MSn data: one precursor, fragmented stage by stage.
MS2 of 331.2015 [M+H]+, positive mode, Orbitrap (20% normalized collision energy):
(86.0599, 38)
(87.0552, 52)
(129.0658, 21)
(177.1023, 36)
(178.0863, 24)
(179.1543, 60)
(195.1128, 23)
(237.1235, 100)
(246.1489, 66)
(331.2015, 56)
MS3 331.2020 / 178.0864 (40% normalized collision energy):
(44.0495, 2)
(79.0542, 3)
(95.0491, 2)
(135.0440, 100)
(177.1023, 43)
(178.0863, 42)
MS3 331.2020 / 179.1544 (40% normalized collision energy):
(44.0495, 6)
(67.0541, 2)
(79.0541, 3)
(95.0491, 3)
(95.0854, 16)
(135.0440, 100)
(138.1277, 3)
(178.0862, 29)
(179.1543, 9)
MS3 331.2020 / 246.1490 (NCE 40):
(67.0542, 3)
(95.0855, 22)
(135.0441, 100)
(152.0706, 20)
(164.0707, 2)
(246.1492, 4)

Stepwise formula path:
C19H27N2O3+, minus C9H15NO gives C10H12NO2+
C19H27N2O3+, minus C8H8O3 gives C11H19N2+
C19H27N2O3+, minus C4H7NO gives C15H20NO2+
Chemical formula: C19H26N2O3
What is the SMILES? CC(=O)N1CCN(C(=O)c2occ3c2CCC3)CC12CCCCC2
